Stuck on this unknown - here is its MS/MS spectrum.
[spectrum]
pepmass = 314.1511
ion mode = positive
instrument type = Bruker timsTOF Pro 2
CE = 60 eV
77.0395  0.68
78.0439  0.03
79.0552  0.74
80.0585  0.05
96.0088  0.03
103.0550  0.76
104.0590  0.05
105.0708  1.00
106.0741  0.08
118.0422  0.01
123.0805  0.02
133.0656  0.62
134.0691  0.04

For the [M+H]+ case the neutral comes to 314.1511 - 1.0073 = 313.1438 Da.
Accurate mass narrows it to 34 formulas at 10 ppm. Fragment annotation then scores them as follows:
C14H20FN3O4 +0.1 ppm, 99%
C17H19N3O3 +3.8 ppm, 99%
C14H23N3O3S -7.0 ppm, 99%
C11H20N7O2P +7.1 ppm, 99%
C10H16FN9O2 +8.7 ppm, 99%
Tie-break: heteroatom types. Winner C17H19N3O3 (+3.8 ppm, RDBE 10); runner-up C14H20FN3O4 needs more element kinds.
Peak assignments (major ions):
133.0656 C9H9O+, loss of C8H11N3O2
105.0708 C8H9+, loss of C9H11N3O3
103.0550 C8H7+, loss of C9H13N3O3
96.0088 C4H2NO2+, loss of C13H18N2O
79.0552 C6H7+, loss of C11H13N3O3
77.0395 C6H5+, loss of C11H15N3O3; phenyl
Fragment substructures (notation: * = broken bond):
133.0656 *C(=O)c1ccc(CC)cc1
105.0708 *c1ccc(CC)cc1
103.0550 *c1ccc(CC)cc1
96.0088 *C(=O)c1ccon1
Matched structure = 1-(4-ethylbenzoyl)-4-(1,2-oxazole-3-carbonyl)piperazine, C17H19N3O3, CCc1ccc(C(=O)N2CCN(C(=O)c3ccon3)CC2)cc1
